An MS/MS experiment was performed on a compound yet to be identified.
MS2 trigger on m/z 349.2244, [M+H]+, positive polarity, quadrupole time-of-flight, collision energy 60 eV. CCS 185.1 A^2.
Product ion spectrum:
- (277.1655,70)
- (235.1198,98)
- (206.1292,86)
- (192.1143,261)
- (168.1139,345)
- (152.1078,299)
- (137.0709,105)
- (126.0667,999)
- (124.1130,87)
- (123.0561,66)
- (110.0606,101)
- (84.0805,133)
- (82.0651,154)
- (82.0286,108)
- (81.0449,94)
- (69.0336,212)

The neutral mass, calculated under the [M+H]+ assumption, is 349.2244 - 1.0073 = 348.2171 Da.
Searched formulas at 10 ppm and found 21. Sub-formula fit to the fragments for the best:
C16H33N2O4P -1.9 ppm, 95%
C18H28N4O3 +2.8 ppm, 100%
C16H25FN8 -4.3 ppm, 90%
C11H25FN10O2 +7.3 ppm, 94%
Consensus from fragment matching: C18H28N4O3 (+2.8 ppm error, RDBE 7).
Assigned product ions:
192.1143 C10H14N3O+, loss of C8H15NO2
168.1139 C8H14N3O+, loss of C10H15NO2
152.1078 C9H14NO+, loss of C9H15N3O2
126.0667 C5H8N3O+, loss of C13H21NO2
84.0805 C5H10N+, loss of C13H19N3O3; tetrahydropyridinium (piperidine type)
82.0651 C5H8N+, loss of C13H21N3O3
69.0336 C4H5O+, loss of C14H24N4O2
Bond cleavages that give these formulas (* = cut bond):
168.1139 *n1ncc(N(C)C(C)C)cc1=O
126.0667 *N(C)c1cnn(*)c(=O)c1
84.0805 *C1CCCN(*)C1
82.0651 *C1CCCN(*)C1
The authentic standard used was 5-[methyl(propan-2-yl)amino]-2-[1-(3-methyloxetane-3-carbonyl)piperidin-3-yl]-2,3-dihydropyridazin-3-one, C18H28N4O3, SMILES CC(C)N(C)c1cnn(C2CCCN(C(=O)C3(C)COC3)C2)c(=O)c1.
Record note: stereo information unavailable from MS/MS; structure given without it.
